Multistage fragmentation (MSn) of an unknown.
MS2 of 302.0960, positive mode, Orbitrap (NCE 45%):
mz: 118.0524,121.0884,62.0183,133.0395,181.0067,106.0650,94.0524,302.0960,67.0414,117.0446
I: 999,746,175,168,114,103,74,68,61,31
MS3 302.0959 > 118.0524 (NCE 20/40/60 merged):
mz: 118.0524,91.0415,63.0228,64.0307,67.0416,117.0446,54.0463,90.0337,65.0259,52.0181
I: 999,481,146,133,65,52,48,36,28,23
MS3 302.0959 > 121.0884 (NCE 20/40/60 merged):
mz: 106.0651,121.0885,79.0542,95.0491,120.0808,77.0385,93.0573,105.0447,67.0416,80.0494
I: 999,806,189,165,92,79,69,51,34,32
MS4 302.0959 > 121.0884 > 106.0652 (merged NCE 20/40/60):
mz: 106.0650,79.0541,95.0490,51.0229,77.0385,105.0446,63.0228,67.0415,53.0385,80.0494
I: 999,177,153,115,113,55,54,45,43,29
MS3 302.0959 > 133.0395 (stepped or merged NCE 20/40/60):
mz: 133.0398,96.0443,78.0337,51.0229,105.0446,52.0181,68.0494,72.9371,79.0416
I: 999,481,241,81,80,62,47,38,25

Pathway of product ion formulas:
C15H16N3O2S+ -(C8H10NO2S)-> C7H6N2+
C15H16N3O2S+ -(C7H5N2O2S)-> C8H11N+ -(CH3)-> C7H8N+
- Adduct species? [M+H]+
- What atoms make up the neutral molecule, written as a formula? C15H15N3O2S
- In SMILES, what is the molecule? O=S(=O)(Nc1cccc(CC)c1)c1c[nH]c2ncccc12
